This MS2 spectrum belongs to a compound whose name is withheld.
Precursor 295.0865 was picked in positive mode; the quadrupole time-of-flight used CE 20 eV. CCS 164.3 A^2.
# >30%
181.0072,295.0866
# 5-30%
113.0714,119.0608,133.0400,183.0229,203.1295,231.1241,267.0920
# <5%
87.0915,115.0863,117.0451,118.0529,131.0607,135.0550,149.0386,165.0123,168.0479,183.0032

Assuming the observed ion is [M+H]+, M is 295.0865 - 1.0073 = 294.0792 Da.
Searched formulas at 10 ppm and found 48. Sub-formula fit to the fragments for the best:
C12H11F5N2O +0.2 ppm, 89%
C12H14N4O3S +1.9 ppm, 96%
C7H9F3N8O2 -2.8 ppm, 85%
C10H16FN2O5P +3.9 ppm, 86%
The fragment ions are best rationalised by C12H14N4O3S (delta +1.9 ppm, RDBE 8).
Fragments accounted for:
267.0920 C11H15N4O2S+, loss of carbon monoxide (CO)
183.0229 C7H7N2O2S+, loss of C5H8N2O
181.0072 C7H5N2O2S+, loss of C5H10N2O
119.0608 C7H7N2+, loss of C5H8N2O3S
113.0714 C5H9N2O+, loss of C7H6N2O2S
Observed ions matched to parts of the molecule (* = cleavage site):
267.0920 *CN(CC(C)N*)S(=O)(=O)c1c[nH]c2ncccc12
183.0229 *S(=O)(=O)c1c[nH]c2ncccc12
181.0072 *S(=O)(=O)c1c[nH]c2ncccc12
119.0608 *c1c[nH]c2ncccc12
ID: c1ccnc2[nH]cc(S(=O)(=O)N3CC(=O)NC(C)C3)c12  FORMULA: C12H14N4O3S
Remember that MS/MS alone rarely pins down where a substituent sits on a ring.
